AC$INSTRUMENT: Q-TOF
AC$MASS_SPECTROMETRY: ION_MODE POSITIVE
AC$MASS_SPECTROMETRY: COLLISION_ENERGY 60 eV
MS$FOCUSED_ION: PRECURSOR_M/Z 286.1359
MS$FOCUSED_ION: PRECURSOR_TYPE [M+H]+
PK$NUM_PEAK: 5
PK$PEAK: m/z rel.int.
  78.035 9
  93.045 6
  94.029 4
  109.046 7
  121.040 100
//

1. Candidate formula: C16H16FN3O
2. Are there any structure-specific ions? 109.046 = fluorobenzyl
3. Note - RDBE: 10
4. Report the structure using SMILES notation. O=C(Nc1cccnc1)N1CCC(c2cccc(F)c2)C1
5. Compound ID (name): 3-(3-fluorophenyl)-N-(pyridin-3-yl)pyrrolidine-1-carboxamide
